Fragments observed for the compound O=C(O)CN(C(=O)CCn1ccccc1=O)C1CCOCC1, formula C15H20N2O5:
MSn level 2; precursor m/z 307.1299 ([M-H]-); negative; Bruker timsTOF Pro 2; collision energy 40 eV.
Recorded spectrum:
84.045 4
94.030 100
120.082 11
158.083 43
166.087 5
168.103 6
CCS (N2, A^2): 173.2
